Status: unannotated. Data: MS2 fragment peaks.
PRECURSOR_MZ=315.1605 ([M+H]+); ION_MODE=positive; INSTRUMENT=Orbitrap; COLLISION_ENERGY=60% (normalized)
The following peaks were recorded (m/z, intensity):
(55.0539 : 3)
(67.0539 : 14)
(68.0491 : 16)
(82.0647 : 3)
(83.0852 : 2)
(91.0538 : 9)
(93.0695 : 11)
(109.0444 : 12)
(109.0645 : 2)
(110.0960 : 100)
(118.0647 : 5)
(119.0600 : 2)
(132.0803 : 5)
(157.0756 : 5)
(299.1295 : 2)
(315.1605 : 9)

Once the [M+H]+ adduct is accounted for, M = 315.1605 - 1.0073 = 314.1532 Da.
Accurate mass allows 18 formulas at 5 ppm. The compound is C17H19FN4O (-3.4 ppm, 10 rings plus double bonds).
My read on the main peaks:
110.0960 C7H12N+, loss of C10H8FN3O
109.0444 C7H6F+, loss of C10H14N4O; fluorobenzyl
93.0695 C7H9+, loss of C10H11FN4O
68.0491 C4H6N+, loss of C13H14FN3O
67.0539 C5H7+, loss of C12H13FN4O
Proposed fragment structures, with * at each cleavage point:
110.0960 *C1CC2CCC(C1)N2*
109.0444 *Cc1ccc(F)cc1
93.0695 *Cc1ccc(*)cc1
We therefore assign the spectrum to O=C(Cc1ccc(F)cc1)N1C2CCC1CC(n1cncn1)C2, a compound of formula C17H19FN4O.
